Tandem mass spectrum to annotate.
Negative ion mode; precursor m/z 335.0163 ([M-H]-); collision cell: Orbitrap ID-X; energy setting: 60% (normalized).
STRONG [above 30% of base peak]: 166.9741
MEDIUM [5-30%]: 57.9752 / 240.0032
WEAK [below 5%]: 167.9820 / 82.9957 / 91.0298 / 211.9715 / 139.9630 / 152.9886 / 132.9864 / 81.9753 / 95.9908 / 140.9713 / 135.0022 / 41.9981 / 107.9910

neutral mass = 336.0238
precursor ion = C14H11N2O4S2-
formula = C14H12N2O4S2
rdbe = 10
groups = ester; amide; nitrile; thioether; furan; thiophene
smiles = CCOC(=O)c1sc(NC(=O)c2ccco2)c(SC#N)c1C
